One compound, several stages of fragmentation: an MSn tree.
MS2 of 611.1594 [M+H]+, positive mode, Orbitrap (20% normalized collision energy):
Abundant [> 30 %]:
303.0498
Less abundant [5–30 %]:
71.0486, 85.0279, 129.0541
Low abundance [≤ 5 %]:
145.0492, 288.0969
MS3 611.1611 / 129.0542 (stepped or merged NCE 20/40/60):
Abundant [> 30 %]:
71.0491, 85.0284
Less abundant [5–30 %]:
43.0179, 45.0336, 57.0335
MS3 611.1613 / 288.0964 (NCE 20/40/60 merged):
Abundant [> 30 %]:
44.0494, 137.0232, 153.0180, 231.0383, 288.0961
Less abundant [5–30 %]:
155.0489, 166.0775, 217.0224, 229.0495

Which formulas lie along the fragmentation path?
C27H31O16+, minus C21H22O13 gives C6H9O3+
1. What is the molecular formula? C27H30O16
2. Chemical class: Flavonoids / Flavonoid glycosides
3. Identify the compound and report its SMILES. CC1OC(OCC2OC(Oc3c(-c4ccc(O)c(O)c4)oc4cc(O)cc(O)c4c3=O)C(O)C(O)C2O)C(O)C(O)C1O
4. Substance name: RUTIN
5. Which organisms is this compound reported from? Hypericum perforatum, Styphnolobium japonicum, Vitis vinifera, Ginkgo biloba, among others
